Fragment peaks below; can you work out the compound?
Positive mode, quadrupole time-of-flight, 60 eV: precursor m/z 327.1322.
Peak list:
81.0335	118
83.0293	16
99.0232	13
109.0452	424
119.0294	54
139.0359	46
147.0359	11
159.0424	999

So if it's [M+H]+, the molecule itself is 327.1322 - 1.0073 = 326.1249 Da.
The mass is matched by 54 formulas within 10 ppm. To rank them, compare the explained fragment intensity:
C11H15FN8O3 -0.6 ppm, 100%
C17H21F2O2P +0.6 ppm, 100%
C16H17F3N2O2 +2.2 ppm, 100%
C9H14F4N8O +6.9 ppm, 96%
C9H17F3N8S +0.1 ppm, 95%
The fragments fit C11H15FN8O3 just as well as C16H17F3N2O2, but the true formula is C16H17F3N2O2 (+2.2 ppm, RDBE 8).
Main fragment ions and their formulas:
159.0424 C8H6F3+, loss of C8H12N2O2
139.0359 C8H5F2+, loss of C8H13FN2O2
119.0294 C8H4F+, loss of C8H14F2N2O2
109.0452 C7H6F+, loss of C9H12F2N2O2
81.0335 C5H5O+, loss of C11H13F3N2O
These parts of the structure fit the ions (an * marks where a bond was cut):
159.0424 *Cc1ccc(C(F)(F)F)cc1
81.0335 *Cc1ccco1
In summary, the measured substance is CN(CC(=O)NCc1ccco1)Cc1ccc(C(F)(F)F)cc1, of composition C16H17F3N2O2.
